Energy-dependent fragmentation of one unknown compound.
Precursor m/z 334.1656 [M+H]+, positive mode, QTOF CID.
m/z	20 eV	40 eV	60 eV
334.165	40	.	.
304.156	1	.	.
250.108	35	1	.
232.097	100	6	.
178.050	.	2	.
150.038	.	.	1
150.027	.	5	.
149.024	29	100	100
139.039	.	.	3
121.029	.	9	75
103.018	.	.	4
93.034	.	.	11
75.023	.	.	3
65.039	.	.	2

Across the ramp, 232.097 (C13H14NO3+) is the base peak at the low end and 149.024 (C8H5O3+) at the high end.
fragments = 250.108 C13H16NO4+, 232.097 C13H14NO3+, 149.024 C8H5O3+, 121.029 C7H5O2+, 93.034 C6H5O+
formula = C18H23NO5
smiles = O=C(O)c1ccc(C(=O)N2CCC(OC3CCOCC3)CC2)cc1
